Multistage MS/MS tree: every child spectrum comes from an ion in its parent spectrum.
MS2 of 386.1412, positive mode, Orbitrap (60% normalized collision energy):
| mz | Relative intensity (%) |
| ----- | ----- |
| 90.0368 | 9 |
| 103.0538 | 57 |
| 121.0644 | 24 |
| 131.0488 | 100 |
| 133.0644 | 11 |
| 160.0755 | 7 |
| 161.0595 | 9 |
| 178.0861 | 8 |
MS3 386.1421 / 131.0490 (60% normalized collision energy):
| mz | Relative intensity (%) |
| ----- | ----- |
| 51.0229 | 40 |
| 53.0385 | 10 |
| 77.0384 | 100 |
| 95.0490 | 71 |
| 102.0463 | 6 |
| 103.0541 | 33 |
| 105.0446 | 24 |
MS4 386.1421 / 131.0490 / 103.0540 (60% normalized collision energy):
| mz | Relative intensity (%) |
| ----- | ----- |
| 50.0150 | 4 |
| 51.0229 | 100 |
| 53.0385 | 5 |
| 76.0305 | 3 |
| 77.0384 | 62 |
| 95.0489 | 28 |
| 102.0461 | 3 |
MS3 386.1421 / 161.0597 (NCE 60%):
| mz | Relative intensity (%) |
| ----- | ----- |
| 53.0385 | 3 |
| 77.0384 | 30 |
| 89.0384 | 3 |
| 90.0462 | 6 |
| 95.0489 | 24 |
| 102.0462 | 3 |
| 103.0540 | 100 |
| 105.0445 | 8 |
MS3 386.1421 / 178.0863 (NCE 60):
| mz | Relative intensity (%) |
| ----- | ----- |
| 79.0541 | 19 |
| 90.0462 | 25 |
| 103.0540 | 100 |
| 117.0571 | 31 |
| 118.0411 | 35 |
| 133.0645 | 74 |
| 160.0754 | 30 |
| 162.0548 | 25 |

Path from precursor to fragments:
C21H24NO4S+, minus C12H17NO3S gives C9H7O+, minus CO gives C8H7+
C21H24NO4S+, minus C11H15NO2S gives C10H9O2+
C21H24NO4S+, minus C11H12O2S gives C10H12NO2+
How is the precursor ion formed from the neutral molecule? [M+H]+. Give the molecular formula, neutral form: C21H23NO4S. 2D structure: COc1ccccc1CC(=O)N1CCSC(c2ccc3c(c2)OCO3)CC1.
